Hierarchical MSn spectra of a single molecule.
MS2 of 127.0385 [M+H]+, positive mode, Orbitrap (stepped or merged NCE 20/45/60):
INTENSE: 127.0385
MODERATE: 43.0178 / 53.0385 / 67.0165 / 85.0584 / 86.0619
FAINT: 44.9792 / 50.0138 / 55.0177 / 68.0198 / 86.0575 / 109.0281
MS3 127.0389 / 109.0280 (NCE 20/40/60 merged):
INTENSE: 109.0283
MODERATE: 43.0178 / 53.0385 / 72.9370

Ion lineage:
C6H7O3+, minus H2O gives C6H5O2+
{"formula": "C6H6O3", "np_class": "Polyketides / Cyclic polyketides / 4-pyrone derivatives", "smiles": "Cc1occc(=O)c1O", "name": "MALTOL"}
